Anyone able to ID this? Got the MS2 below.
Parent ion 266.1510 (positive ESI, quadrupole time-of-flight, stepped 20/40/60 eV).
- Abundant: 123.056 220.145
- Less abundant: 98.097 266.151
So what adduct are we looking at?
[M+H]+
What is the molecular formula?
C13H19N3O3
Q: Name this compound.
1-(1,5-dimethyl-1H-pyrazole-3-carbonyl)-3-methylpiperidine-2-carboxylic acid
Assigned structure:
Cc1cc(C(=O)N2CCCC(C)C2C(=O)O)nn1C
